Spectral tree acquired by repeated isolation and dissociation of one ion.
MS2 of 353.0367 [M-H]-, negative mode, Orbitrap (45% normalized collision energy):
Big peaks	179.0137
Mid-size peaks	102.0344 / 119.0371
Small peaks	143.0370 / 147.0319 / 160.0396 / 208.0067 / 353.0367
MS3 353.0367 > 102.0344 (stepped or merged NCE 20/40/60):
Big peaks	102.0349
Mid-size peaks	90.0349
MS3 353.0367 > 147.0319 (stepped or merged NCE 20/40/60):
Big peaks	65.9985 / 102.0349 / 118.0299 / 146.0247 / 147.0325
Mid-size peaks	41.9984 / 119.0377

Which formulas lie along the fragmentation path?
C15H14ClN2O4S- -(C8H10ClNO4S)-> C7H4N-
FORMULA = C15H15ClN2O4S
SMILES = CN(Cc1ccco1)S(=O)(=O)c1cc2c(cc1Cl)CCC(=O)N2
